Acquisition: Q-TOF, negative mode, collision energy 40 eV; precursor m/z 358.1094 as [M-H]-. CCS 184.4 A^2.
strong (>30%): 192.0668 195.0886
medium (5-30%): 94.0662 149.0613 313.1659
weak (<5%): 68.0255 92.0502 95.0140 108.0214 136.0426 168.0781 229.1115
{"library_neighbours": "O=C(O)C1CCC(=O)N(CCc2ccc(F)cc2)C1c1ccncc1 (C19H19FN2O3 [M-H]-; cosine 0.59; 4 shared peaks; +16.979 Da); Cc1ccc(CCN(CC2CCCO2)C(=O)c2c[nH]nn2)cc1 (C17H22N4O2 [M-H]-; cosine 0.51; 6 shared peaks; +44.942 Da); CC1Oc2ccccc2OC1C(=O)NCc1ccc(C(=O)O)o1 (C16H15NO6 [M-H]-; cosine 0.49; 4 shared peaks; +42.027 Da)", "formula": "C19H18FNO5", "groups": "carboxylic acid, amide, benzene ring, aryl fluoride", "smiles": "O=C(NCC(C(=O)O)c1ccc(F)cc1)c1cccc2c1OCCCO2", "name": "3-[(3,4-dihydro-2H-1,5-benzodioxepin-6-yl)formamido]-2-(4-fluorophenyl)propanoic acid"}
